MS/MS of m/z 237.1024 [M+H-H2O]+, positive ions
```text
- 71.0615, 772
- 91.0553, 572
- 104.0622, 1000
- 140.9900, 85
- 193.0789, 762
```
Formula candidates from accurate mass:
C7H16ClFN6O (-0.5 ppm), C15H14N2O2 (+0.6 ppm), C10H17F3N2S (-3.0 ppm), C12H15FN2O3 (-3.9 ppm); 19 CHNOPSFCl formulas within 10 ppm
Neutral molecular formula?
C15H14N2O2
Which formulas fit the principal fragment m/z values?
104.0622 C8H8+, 91.0553 C7H7+
Which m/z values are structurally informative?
91.0553 = benzyl/tropylium
Functional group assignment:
alcohol, nitrile, benzene ring, pyridine
Structure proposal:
c1(CO)ccc(Cn2ccc(C)c(C#N)c2=O)cc1
Which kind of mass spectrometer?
Bruker timsTOF Pro 2
Energy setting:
40 eV
CCS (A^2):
154.2
